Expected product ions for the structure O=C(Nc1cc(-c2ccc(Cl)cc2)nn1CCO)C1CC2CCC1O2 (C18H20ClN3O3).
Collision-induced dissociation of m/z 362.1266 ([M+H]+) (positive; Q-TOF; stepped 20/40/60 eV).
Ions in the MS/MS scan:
77.0392 (4, C6H5+), 79.0546 (10, C6H7+), 81.0337 (11, C5H5O+), 97.0652 (5, C6H9O+), 125.0603 (28, C7H9O2+), 169.0866 (17), 177.0221 (2, C9H6ClN2+), 194.0485 (6, C9H9ClN3+), 220.0644 (8, C11H11ClN3+), 238.0750 (38, C11H13ClN3O+), 362.1273 (100, C18H21ClN3O3+)
